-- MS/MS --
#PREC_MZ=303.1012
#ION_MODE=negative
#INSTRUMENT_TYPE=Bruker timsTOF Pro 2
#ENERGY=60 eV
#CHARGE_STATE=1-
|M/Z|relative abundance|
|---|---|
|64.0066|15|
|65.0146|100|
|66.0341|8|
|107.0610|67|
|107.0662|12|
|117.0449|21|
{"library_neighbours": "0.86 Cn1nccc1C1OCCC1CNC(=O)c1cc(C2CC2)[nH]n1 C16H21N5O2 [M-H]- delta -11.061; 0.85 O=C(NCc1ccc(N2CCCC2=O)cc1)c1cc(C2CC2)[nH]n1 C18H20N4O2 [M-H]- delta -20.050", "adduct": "[M-H]-", "neutral_mass": "304.1091", "formula": "C15H17ClN4O", "smiles": "CN(C)c1c(Cl)cccc1NC(=O)c1cc(C2CC2)[nH]n1"}
